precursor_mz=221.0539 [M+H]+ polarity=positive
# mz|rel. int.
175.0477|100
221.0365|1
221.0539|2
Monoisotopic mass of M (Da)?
220.0460
What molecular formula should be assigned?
C8H7F3N2O2
What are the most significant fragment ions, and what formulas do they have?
175.0477 C7H6F3N2+
Assigned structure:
O=C(O)CNc1ccc(C(F)(F)F)cn1
MS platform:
Orbitrap ID-X
Energy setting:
30% (normalized)
